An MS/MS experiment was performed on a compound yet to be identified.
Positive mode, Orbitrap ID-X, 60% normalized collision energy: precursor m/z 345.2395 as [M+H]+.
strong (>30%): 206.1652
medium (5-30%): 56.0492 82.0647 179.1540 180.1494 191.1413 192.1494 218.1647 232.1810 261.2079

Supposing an [M+H]+ ion, M works out to 345.2395 - 1.0073 = 344.2322 Da.
Formula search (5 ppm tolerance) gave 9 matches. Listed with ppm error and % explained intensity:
C18H28N6O -0.7 ppm, 100%
C10H30ClFN10 -1.5 ppm, 51%
C15H29FN6O2 -4.0 ppm, 74%
Fragment-based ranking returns C18H28N6O; error = -0.7 ppm, RDBE = 8.
Explained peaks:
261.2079 C15H25N4+, loss of C3H4N2O
232.1810 C14H22N3+, loss of C4H7N3O
206.1652 C12H20N3+, loss of C6H9N3O
192.1494 C11H18N3+, loss of C7H11N3O
191.1413 C11H17N3+, loss of C7H12N3O
180.1494 C10H18N3+, loss of C8H11N3O
82.0647 C5H8N+, loss of C13H21N5O
Substructure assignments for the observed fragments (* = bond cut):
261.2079 *CN1CCN(c2cc(CC)nc(C(C)(C)C)n2)CC1
232.1810 *CCN(CC*)c1cc(CC)nc(C(C)(C)C)n1
180.1494 *N(*)c1cc(CC)nc(C(C)(C)C)n1
Structure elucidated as n1nc(CN2CCN(c3cc(CC)nc(C(C)(C)C)n3)CC2)oc1C; its formula is C18H28N6O.
